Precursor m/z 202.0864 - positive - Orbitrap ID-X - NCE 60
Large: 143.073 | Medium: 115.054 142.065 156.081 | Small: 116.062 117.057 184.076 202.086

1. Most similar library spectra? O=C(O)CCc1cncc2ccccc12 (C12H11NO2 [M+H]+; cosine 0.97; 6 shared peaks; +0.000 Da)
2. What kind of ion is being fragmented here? [M+H]+
3. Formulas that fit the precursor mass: C12H11NO2 (+0.7 ppm), C7H14F3NS (-3.9 ppm), C9H12FNO3 (-5.0 ppm), C7H12ClN5 (+5.0 ppm); 6 CHNOPSFCl formulas within 5 ppm
4. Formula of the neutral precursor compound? C12H11NO2
5. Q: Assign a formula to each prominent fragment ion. 156.081 C11H10N+, 143.073 C10H9N+, 142.065 C10H8N+
6. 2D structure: O=C(O)CCc1cnc2ccccc2c1
7. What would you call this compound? 3-(QUINOLIN-3-YL)PROPANOIC ACID
